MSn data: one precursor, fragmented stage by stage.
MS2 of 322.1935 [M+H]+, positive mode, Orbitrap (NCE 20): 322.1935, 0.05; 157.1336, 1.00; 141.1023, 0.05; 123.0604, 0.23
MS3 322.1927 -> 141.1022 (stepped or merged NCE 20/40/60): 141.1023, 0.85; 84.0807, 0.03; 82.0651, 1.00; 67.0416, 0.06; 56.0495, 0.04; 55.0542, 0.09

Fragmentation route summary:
C17H25FN3O2+ -(C10H12FNO)-> C7H13N2O+
{"formula": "C17H24FN3O2", "smiles": "c1cc(CNC(=O)N(C)CC2CCN(C(C)=O)C2)cc(C)c1F"}
